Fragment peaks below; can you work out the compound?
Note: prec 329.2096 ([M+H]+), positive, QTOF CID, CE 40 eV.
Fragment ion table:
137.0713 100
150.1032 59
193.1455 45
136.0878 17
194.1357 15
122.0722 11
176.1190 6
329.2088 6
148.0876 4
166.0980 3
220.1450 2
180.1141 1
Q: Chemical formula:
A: C17H24N6O
Q: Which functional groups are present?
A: amide; aniline nitrogen; pyrazole
Q: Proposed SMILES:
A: CCCc1cc(C(=O)N2CCCN(c3ccc(C)nn3)CC2)[nH]n1
Q: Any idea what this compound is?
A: 1-(6-methylpyridazin-3-yl)-4-(3-propyl-1H-pyrazole-5-carbonyl)-1,4-diazepane
